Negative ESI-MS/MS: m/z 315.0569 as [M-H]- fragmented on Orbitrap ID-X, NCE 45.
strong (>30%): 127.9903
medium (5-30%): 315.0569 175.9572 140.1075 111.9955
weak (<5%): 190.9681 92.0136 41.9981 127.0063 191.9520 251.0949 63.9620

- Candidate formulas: C11H19ClF2N2S2 (-1.4 ppm), C13H17ClN2O3S (-2.1 ppm), C12H14F5O2P (-3.1 ppm), C10H12N4O8 (-4.2 ppm); 39 CHNOPSFCl formulas within 5 ppm
- Predicted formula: C13H17ClN2O3S
- Which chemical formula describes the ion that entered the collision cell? C13H16ClN2O3S-
- Diagnostic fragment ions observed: 41.9981 = cyanate
- Key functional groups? amide; sulfonamide; pyridine; aryl chloride
- Propose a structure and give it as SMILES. CC1(C)CCCC1C(=O)NS(=O)(=O)c1cncc(Cl)c1
